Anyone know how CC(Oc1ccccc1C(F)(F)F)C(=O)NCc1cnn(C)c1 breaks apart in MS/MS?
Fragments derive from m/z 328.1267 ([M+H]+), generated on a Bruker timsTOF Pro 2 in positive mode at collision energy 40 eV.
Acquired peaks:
strong (>30%): 95.0607 110.0718
medium (5-30%): 96.0560 138.0667 83.0605 189.0532 94.0530 109.0764
weak (<5%): 152.0819 143.0301 166.0983 167.1050 68.0497 93.0449
